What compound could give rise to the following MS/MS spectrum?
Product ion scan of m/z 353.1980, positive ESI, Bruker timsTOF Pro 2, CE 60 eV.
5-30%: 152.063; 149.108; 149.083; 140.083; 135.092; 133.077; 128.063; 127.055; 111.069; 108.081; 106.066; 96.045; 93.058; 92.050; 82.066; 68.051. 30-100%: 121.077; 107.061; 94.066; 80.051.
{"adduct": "[M+H]+", "neutral_mass": "352.1899", "precursor_ion": "C20H25N4O2+", "fragments": "107.061 C6H7N2+; 94.066 C6H8N+; 80.051 C5H6N+", "formula": "C20H24N4O2", "groups": "methoxy, tertiary amine, benzene ring, pyrrolidine", "smiles": "COC1CN(CCOc2cccc3ccccc23)CC1c1cn(C)nn1"}
